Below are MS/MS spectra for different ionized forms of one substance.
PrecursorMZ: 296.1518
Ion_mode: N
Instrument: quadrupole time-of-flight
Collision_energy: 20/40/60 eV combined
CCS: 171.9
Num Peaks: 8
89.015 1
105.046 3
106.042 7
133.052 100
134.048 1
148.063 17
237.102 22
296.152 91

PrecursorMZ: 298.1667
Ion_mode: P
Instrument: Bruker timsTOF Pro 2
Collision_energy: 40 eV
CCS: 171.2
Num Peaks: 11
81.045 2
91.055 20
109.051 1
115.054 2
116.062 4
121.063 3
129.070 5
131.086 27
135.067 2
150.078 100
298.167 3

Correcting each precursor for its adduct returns 297.1591 from 296.1518 as [M-H]-, 297.1594 from 298.1667 as [M+H]+.
1. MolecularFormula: C16H19N5O
2. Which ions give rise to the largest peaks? from the [M-H]- precursor, 148.063 C6H6N5-, 133.052 C6H5N4-
3. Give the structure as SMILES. c1ccccc1C(CCCO)Nc1ccc2nnc(C)n2n1
